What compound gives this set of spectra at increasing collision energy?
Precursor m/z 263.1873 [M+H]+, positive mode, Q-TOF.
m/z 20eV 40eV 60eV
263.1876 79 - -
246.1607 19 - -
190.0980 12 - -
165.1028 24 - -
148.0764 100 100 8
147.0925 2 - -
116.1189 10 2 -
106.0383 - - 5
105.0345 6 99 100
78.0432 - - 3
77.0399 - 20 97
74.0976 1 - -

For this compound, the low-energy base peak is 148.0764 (C9H10NO+) and the high-energy base peak is 105.0345 (C7H5O+).
- Fragment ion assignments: 246.1607 C14H20N3O+, 190.0980 C10H12N3O+, 148.0764 C9H10NO+, 116.1189 C5H14N3+, 105.0345 C7H5O+, 77.0399 C6H5+
- Neutral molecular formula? C14H22N4O
- Structural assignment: C(CN=C(N)NC(C)CC)NC(=O)c1ccccc1
